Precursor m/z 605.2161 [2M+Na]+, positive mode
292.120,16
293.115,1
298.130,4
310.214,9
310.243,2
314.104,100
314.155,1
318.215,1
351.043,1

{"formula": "C13H14FN5O2", "instrument": "Bruker timsTOF Pro 2", "collision_energy": "stepped 20/40/60 eV", "ccs": "237.9"}
